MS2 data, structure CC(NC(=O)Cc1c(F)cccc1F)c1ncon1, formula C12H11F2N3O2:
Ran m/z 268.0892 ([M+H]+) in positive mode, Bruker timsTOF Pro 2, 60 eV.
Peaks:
77.0387 5.1; 81.0138 2.1; 101.0209 19.6; 107.0301 16.9; 127.0364 100.0
